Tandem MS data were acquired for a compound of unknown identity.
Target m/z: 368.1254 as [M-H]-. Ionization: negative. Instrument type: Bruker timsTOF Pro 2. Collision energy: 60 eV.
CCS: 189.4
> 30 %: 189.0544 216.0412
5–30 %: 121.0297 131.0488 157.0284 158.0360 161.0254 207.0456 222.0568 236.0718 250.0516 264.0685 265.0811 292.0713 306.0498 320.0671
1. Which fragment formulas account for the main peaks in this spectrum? 320.0671 C17H10N3O4-, 292.0713 C16H10N3O3-, 216.0412 C10H6N3O3-, 161.0254 C9H5O3-, 158.0360 C8H4N3O-, 131.0488 C9H7O-
2. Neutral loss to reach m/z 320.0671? C2H8O
3. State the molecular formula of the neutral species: C19H19N3O5
4. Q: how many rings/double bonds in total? 12
5. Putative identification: methyl 5-(3,5-dimethoxy-4-methylbenzamido)-1H-indazole-3-carboxylate
6. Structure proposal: COC(=O)c1n[nH]c2ccc(NC(=O)c3cc(OC)c(C)c(OC)c3)cc12
